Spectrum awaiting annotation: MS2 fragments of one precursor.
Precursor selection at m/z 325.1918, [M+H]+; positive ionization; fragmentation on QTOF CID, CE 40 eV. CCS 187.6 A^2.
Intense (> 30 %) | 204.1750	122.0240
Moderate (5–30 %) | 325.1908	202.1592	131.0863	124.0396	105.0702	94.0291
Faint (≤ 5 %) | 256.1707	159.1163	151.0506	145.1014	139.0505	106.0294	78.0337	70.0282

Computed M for [M+H]+: 325.1918 - 1.0073 = 324.1845
The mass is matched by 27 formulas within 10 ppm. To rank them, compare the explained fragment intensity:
C17H25FN2O3 -1.2 ppm, 99%
C20H24N2O2 +2.3 ppm, 99%
C17H28N2O2S -8.1 ppm, 98%
C12H26ClFN6O +1.4 ppm, 77%
Tie-break: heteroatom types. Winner C20H24N2O2 (+2.3 ppm, RDBE 10); runner-up C17H25FN2O3 needs more element kinds.
Interpreting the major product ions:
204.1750 C14H22N+, loss of C6H3NO2
202.1592 C14H20N+, loss of C6H5NO2
139.0505 C6H7N2O2+, loss of C14H18
131.0863 C10H11+, loss of C10H14N2O2
124.0396 C6H6NO2+, loss of C14H19N
122.0240 C6H4NO2+, loss of C14H21N
106.0294 C6H4NO+, loss of C14H21NO
105.0702 C8H9+, loss of C12H16N2O2
94.0291 C5H4NO+, loss of C15H21NO
Rough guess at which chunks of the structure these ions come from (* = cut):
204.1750 *N1CCC(CCc2ccc(C)cc2)CC1
202.1592 *N1CCC(CCc2ccc(C)cc2)CC1
139.0505 *N(*)C(=O)c1ccc(O)nc1
131.0863 *C(*)CCc1ccc(C)cc1
Final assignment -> 5-{4-[2-(4-methylphenyl)ethyl]piperidine-1-carbonyl}pyridin-2-ol, C20H24N2O2, Cc1ccc(CCC2CCN(C(=O)c3ccc(O)nc3)CC2)cc1
